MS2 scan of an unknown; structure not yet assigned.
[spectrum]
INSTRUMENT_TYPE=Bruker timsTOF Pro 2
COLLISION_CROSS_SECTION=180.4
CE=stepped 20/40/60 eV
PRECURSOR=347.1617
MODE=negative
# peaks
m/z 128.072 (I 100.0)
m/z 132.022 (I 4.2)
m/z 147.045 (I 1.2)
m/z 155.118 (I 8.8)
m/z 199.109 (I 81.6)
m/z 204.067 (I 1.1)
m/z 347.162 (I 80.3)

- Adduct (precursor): [M-H]-
- What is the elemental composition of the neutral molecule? C18H24N2O5
- Give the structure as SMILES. COc1ccccc1CC(=O)N(C)CC(=O)N1CCC(C(=O)O)CC1
